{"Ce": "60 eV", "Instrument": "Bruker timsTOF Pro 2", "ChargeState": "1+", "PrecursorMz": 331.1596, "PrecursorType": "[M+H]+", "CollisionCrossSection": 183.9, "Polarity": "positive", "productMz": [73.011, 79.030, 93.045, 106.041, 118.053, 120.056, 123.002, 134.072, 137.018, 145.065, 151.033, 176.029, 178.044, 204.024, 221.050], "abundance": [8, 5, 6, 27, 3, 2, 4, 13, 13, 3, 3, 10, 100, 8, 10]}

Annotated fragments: 178.044 C8H8N3S+; 176.029 C8H6N3S+; 137.018 C6H5N2S+. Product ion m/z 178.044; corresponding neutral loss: C9H15NO. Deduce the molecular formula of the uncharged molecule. C17H22N4OS. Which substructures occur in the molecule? amide; thiazole; pyrimidine. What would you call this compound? N-(2-ethylcyclohexyl)-4-methyl-2-(pyrimidin-2-yl)-1,3-thiazole-5-carboxamide. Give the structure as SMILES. CCC1CCCCC1NC(=O)c1sc(-c2ncccn2)nc1C.
